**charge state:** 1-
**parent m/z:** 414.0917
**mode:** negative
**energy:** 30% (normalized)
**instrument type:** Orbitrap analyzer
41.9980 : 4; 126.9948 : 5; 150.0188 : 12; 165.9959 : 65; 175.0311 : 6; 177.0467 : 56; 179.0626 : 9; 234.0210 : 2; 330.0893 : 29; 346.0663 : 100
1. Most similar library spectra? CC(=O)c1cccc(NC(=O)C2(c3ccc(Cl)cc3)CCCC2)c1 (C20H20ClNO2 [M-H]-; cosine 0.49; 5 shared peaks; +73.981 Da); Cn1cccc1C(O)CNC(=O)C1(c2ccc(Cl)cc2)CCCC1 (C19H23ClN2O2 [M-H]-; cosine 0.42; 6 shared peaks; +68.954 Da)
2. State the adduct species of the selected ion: [M-H]-
3. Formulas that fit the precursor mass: C21H19FNO5P (+1.2 ppm), C15H21F3NO7P (-4.3 ppm), C16H28ClFNO2PS2 (+4.4 ppm), C22H22ClNO3S (-4.6 ppm); 109 CHNOPSFCl formulas within 5 ppm
4. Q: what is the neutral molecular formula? C22H22ClNO3S
5. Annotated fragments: 346.0663 C18H17ClNO2S-, 177.0467 C11H10Cl-, 165.9959 C7H4NO2S-
6. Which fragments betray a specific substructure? 41.9980 = cyanate
7. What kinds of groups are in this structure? amide, alcohol, benzene ring, furan, thiophene, aryl chloride
8. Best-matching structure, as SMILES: C1CCCC1(C(=O)NCC(O)(c1ccsc1)c1ccco1)c1ccc(Cl)cc1
